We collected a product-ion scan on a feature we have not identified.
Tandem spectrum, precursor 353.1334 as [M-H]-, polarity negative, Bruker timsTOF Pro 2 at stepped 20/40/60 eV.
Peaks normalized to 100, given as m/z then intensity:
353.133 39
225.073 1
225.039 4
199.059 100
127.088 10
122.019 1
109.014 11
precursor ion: C20H21N2O2S-
formula: C20H22N2O2S
rdbe: 11
smiles: CC(=O)N1CCN(C(=O)C(Sc2ccccc2)c2ccccc2)CC1
